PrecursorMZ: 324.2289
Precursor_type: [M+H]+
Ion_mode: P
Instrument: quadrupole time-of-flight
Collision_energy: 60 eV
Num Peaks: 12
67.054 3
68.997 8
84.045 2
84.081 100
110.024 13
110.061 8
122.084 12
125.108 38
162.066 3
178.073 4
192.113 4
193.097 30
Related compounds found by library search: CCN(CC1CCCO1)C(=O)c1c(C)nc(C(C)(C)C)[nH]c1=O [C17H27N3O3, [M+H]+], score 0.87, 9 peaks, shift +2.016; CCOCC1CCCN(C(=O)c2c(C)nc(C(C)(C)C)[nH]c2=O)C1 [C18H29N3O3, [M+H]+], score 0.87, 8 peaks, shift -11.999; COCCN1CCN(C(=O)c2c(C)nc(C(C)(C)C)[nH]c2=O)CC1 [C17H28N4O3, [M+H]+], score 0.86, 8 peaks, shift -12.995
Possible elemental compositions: C14H30FN3O4 (-1.3 ppm), C17H29N3O3 (+2.3 ppm), C11H30N7O2P (+5.5 ppm), C15H28F3N3O (+9.8 ppm); 15 CHNOPSFCl formulas within 10 ppm
Empirical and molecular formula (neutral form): C17H29N3O3
Main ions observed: 193.097 C10H13N2O2+, 192.113 C10H14N3O+, 178.073 C9H10N2O2+, 125.108 C7H13N2+, 122.084 C7H10N2+, 110.061 C6H8NO+, 84.081 C5H10N+, 68.997 C3HO2+
Proposed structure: CCC(CC)C(O)CNC(=O)c1c(C)nc(C(C)(C)C)[nH]c1=O
